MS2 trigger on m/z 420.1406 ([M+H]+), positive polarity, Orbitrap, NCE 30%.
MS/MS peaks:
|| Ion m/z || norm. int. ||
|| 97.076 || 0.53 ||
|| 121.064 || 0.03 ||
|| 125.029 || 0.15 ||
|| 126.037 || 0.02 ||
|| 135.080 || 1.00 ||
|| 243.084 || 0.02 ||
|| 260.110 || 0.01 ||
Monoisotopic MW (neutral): 419.1337. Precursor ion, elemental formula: C20H26N3O3S2+. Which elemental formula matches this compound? C20H25N3O3S2. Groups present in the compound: methoxy; sulfonamide; benzene ring; thiophene; pyrazole. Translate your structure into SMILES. COc1ccc(CCS(=O)(=O)NCC(c2ccsc2)n2nc(C)cc2C)cc1.
